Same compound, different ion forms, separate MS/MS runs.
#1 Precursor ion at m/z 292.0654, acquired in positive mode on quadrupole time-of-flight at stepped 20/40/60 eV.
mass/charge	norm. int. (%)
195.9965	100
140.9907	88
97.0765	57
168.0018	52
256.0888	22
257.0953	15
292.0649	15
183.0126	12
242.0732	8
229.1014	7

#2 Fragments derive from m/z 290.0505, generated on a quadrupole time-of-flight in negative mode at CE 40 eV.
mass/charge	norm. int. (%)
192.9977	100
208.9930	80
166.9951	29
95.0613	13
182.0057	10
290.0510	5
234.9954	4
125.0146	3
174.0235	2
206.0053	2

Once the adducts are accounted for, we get 291.0581 from 292.0654 as [M+H]+; 291.0578 from 290.0505 as [M-H]-.
1. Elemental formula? C14H11ClFN3O
2. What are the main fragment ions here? from the [M-H]- precursor, 234.9954 C10H3ClFN3O-; 166.9951 C8H3ClFN-; 95.0613 C5H7N2-
3. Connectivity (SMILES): Fc1ccc2[nH]c(-c3nc(CC4CC4)no3)c(Cl)c2c1
